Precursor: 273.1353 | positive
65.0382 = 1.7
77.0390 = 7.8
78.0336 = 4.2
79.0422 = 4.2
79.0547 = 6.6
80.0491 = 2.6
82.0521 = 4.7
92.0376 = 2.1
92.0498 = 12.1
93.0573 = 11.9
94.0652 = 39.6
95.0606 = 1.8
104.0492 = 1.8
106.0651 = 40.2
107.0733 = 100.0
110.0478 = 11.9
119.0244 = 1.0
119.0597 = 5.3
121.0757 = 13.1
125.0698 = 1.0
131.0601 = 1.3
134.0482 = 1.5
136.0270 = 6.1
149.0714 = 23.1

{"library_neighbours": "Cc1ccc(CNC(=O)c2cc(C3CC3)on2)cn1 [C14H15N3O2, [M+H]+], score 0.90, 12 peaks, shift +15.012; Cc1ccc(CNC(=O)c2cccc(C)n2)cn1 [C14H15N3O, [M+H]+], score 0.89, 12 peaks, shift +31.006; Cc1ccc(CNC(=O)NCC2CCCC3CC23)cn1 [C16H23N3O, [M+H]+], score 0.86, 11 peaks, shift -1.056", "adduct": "[M+H]+", "neutral_mass": "272.1273", "formula": "C14H16N4O2", "fragments": "149.0714 C8H9N2O+, 121.0757 C7H9N2+, 110.0478 C5H6N2O+, 107.0733 C7H9N+, 106.0651 C7H8N+, 94.0652 C6H8N+, 93.0573 C6H7N+, 92.0498 C6H6N+", "smiles": "COc1ncccc1NC(=O)NCc1ccncc1C", "name": "3-(2-methoxypyridin-3-yl)-1-[(3-methylpyridin-4-yl)methyl]urea", "instrument": "Bruker timsTOF Pro 2", "collision_energy": "60 eV", "ccs": "170.6"}
